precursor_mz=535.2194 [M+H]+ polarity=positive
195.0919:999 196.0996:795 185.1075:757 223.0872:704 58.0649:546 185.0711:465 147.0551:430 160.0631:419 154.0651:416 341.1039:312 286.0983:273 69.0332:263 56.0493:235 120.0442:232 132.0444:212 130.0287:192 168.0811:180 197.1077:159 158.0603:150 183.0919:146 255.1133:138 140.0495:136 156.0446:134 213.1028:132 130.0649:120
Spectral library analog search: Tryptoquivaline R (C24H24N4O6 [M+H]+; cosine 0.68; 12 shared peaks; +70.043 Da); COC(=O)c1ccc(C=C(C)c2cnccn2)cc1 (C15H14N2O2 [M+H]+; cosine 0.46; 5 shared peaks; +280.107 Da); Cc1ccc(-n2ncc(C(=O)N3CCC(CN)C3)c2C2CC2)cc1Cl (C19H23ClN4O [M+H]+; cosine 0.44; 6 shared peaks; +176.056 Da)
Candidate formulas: C36H32ClFO (-0.8 ppm), C28H30N4O7 (+1.3 ppm), C18H28F2N10O7 (+2.0 ppm), C18H36FN4O11P (+3.6 ppm), C22H38Cl2F6O3 (+3.6 ppm); 212 CHNOPSFCl formulas within 5 ppm
Which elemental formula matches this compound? C28H30N4O7
Calculated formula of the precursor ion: C28H31N4O7+
Assign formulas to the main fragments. 223.0872 C14H11N2O+, 185.1075 C12H13N2+, 58.0649 C3H8N+
Q: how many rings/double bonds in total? 16
Class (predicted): Carboxylic acids and derivatives / Amino acids, peptides, and analogues
Propose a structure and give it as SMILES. COC(=O)C(CC1(OC(=O)C(C)C)c2ccccc2N2C(=O)C(C)(C)N(O)C21)n1cnc2ccccc2c1=O
Which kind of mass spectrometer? Orbitrap ID-X
Energy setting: NCE 60%
